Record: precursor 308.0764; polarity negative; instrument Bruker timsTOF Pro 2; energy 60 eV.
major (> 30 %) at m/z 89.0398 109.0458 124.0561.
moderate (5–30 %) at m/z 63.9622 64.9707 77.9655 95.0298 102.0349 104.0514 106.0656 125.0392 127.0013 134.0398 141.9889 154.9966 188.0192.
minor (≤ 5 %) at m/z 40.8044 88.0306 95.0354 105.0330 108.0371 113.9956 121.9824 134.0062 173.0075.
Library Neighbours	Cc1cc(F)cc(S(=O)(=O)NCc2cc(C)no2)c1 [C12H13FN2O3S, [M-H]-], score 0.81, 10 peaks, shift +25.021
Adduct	[M-H]-
Neutral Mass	309.0835
Candidate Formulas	C7H18ClF2N5O2S (-0.3 ppm), C15H16FNO3S (+0.6 ppm), C8H16FN7OS2 (-1.6 ppm), C12H17F2NO4S (-3.1 ppm), C15H19NO2S2 (-6.6 ppm); 48 CHNOPSFCl formulas within 10 ppm
Formula	C15H16FNO3S
Groups	alcohol, sulfonamide, benzene ring, aryl fluoride
Smiles	S(=O)(=O)(NCc1cccc(CO)c1)c1cccc(F)c1C
